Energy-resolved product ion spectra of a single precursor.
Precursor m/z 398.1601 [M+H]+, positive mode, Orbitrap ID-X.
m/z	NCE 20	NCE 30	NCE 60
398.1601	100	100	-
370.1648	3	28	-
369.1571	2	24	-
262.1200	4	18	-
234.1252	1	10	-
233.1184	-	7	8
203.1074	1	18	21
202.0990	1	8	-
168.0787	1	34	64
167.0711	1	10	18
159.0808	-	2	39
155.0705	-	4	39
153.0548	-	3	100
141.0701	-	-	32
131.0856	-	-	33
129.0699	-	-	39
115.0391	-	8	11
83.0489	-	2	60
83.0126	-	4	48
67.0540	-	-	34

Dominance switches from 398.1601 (C22H24NO6+) to 153.0548 (C8H9O3+) across the collision energy range.
- Write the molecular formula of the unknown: C22H23NO6
- Pathway, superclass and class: Polyketides; Cyclic polyketides; 4-pyrone derivatives
- Structure, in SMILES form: COc1oc(C2CC(=CC(C)=Cc3ccc([N+](=O)[O-])cc3)CO2)c(C)c(=O)c1C
- Compound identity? Aureothin
- Primary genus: Streptomyces
